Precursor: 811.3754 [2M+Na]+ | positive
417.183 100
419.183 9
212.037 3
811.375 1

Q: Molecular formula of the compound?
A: C20H30N2O4S
Q: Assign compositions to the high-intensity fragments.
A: 212.037 C9H10NO3S+
Q: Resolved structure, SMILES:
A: Cc1ccc(OC2CCN(C(=O)NCC3(CS(C)(=O)=O)CC3)CC2)cc1C
Q: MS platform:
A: Bruker timsTOF Pro 2
Q: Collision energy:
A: stepped 20/40/60 eV
Q: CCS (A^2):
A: 285.0
